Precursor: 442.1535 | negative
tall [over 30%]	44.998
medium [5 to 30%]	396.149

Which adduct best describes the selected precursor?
[M+HCOO]-
Candidate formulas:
C22H24ClN3O2 (-1.0 ppm), C15H23F4N5OS (-1.6 ppm), C17H21F2N5O4 (-2.2 ppm), C23H27NOS2 (+4.8 ppm); 52 CHNOPSFCl formulas within 5 ppm
Write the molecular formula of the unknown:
C22H24ClN3O2
What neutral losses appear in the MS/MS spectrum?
CH2O2 (formic acid from the adduct) to 396.149
Name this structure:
N-[2-(4-CHLOROPHENYL)ETHYL]-5-METHYL-6-OXO-5H,6H,6AH,7H,8H,9H,10H-PYRIDO[1,2-A]QUINOXALINE-3-CARBOXAMIDE
2D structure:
CN1C(=O)C2CCCCN2c2ccc(C(=O)NCCc3ccc(Cl)cc3)cc21
Instrument:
Orbitrap ID-X
Energy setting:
20% (normalized)
